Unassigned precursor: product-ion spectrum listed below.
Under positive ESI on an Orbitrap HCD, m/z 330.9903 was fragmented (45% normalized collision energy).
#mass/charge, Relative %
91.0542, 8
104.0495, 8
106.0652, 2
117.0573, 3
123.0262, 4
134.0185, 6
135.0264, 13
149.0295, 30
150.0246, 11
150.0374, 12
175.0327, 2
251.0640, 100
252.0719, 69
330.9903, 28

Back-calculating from [M+H]+, 330.9903 - 1.0073 yields a neutral mass of 329.9830 Da.
Allowing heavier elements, C15H11BrN2S fits at +1.2 ppm (RDBE 11).
Main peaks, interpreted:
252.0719 C15H12N2S+, loss of a bromine radical (Br)
251.0640 C15H11N2S+, loss of hydrogen bromide (BrH)
For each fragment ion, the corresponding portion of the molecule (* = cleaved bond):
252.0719 *c1ccc(Nc2nc(-c3ccccc3)cs2)cc1
251.0640 *c1ccc(Nc2nc(-c3ccccc3)cs2)cc1
Conclusion: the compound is Brc1ccc(Nc2nc(-c3ccccc3)cs2)cc1, formula C15H11BrN2S.
